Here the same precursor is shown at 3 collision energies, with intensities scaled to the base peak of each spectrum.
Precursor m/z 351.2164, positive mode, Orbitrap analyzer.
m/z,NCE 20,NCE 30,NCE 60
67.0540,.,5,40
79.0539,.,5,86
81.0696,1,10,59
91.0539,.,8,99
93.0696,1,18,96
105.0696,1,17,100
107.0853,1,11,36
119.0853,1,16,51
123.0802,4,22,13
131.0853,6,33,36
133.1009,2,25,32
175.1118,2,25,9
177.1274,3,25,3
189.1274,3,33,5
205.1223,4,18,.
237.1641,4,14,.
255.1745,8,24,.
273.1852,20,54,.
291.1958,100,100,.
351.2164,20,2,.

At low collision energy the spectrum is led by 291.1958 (C18H27O3+); at high energy, 105.0696 (C8H9+) takes over.
The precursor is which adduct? [M+H]+
Formula: C20H30O5
Classification: Lipids and lipid-like molecules > Fatty Acyls > Fatty acids and conjugates
What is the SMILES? CCC=CCC1=C(CCCCC(CCC(=O)O)OC(C)=O)CCC1=O
